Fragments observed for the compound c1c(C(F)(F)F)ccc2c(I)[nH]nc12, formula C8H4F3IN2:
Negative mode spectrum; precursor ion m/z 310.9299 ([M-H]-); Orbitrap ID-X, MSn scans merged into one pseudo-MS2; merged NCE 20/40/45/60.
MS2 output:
310.928/0.59, 183.017/0.86, 163.011/0.36, 126.904/1.00, 115.030/0.11, 112.000/0.11, 98.003/0.08, 88.000/0.05, 74.003/0.02, 64.019/0.03
